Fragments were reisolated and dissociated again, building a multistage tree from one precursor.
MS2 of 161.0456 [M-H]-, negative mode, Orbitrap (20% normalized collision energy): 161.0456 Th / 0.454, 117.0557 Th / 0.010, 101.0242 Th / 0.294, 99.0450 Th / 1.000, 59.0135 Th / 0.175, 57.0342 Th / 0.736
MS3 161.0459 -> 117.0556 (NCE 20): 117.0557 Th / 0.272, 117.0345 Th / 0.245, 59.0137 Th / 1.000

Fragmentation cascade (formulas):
C6H9O5- -(CO2)-> C5H9O3-
FORMULA	C6H10O5
SMILES	CC(O)(CC(=O)O)CC(=O)O
NAME	Meglutol
